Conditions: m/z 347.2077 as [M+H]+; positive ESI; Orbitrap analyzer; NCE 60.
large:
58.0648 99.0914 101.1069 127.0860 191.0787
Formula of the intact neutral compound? C18H26N4O3. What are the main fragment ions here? 127.0860 C6H11N2O+; 101.1069 C5H13N2+; 99.0914 C5H11N2+; 58.0648 C3H8N+. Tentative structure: CC(=O)Nc1cccc(NC(=O)N2CCCN(C(=O)C(C)C)CC2)c1.
